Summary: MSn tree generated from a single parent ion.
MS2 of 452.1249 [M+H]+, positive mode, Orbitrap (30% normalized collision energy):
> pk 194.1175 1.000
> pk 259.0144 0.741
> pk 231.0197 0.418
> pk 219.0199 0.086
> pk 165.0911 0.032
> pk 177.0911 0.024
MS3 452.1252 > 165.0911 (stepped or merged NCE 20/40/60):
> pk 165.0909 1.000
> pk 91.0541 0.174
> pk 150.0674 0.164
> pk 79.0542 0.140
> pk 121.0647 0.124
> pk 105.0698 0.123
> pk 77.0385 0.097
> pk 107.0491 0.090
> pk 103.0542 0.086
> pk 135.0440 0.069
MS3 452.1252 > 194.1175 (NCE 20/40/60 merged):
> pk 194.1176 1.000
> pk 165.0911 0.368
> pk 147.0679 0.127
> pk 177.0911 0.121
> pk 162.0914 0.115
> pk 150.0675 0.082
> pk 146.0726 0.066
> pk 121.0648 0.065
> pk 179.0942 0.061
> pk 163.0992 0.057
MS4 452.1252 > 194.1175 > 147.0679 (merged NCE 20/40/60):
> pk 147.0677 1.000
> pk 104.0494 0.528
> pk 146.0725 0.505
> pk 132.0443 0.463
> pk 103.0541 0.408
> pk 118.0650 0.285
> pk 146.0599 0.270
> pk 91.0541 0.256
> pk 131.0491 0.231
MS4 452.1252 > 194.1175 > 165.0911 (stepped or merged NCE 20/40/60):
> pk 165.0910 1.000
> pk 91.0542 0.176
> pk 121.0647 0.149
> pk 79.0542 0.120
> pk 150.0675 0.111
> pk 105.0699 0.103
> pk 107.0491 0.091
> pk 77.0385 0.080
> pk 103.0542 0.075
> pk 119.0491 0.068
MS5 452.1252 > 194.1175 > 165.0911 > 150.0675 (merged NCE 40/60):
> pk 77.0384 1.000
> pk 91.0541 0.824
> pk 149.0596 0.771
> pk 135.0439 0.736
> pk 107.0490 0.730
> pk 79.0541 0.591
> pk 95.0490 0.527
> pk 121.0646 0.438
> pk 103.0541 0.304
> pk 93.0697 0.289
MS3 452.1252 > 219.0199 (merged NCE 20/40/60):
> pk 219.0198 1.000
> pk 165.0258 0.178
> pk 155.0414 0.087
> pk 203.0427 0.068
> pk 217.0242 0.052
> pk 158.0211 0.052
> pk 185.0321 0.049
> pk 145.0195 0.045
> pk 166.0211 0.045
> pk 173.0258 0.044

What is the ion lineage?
C21H21F3N3O3S+ -(C11H8F3N3OS)-> C10H13O2+
C21H21F3N3O3S+ -(C10H5F3N2OS)-> C11H16NO2+ -(C2H7O)-> C9H9NO+
C21H21F3N3O3S+ -(C10H5F3N2OS)-> C11H16NO2+ -(CH3N)-> C10H13O2+ -(CH3)-> C9H10O2+
C21H21F3N3O3S+ -(C13H15NO3)-> C8H6F3N2S+
1. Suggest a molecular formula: C21H20F3N3O3S
2. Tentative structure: COc1cc2c(cc1OC)CN(C(=O)CSc1nc(C)cc(C(F)(F)F)c1C#N)CC2
